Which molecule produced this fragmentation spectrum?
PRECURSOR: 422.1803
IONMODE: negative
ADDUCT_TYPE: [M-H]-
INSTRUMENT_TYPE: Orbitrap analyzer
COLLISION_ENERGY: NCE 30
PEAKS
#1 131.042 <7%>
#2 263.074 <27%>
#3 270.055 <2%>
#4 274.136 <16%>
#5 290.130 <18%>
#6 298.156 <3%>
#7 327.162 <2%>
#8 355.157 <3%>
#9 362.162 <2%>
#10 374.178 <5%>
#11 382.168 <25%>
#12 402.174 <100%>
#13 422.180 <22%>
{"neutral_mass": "423.1882", "precursor_ion": "C20H23F3N5O2-", "fragments": "402.174 C20H22F2N5O2-; 382.168 C20H21FN5O2-; 290.130 C15H17FN3O2-", "formula": "C20H24F3N5O2", "groups": "amide, tertiary amine, benzene ring, piperidine, pyrazole, aryl fluoride", "smiles": "CC1CCCCN1CC(=O)Nc1ccc(F)c(NC(=O)c2cnn(C)c2C(F)F)c1"}
